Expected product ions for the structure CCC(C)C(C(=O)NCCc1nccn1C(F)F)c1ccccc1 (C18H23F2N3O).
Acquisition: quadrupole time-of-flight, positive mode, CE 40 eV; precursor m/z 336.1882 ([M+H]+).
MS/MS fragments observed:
mass: 79.0546 abundance: 2.3
mass: 91.0546 abundance: 100.0
mass: 95.0607 abundance: 6.4
mass: 105.0704 abundance: 85.6
mass: 122.0715 abundance: 3.5
mass: 133.0576 abundance: 26.9
mass: 145.0580 abundance: 25.9
mass: 162.0843 abundance: 17.0
CCS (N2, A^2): 179.2
